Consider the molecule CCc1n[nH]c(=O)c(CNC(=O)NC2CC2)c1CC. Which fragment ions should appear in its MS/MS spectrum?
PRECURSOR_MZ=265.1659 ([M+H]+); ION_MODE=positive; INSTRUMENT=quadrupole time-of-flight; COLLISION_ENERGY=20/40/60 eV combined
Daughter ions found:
strong (>30%): 137.108 [C8H13N2+] 165.103 [C9H13N2O+] 182.130 [C9H16N3O+] 208.109 [C10H14N3O2+]
medium (5-30%): 109.077 [C6H9N2+]
weak (<5%): 82.065 92.050 94.066 95.050 110.061 149.072 [C8H9N2O+]
CCS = 161.7
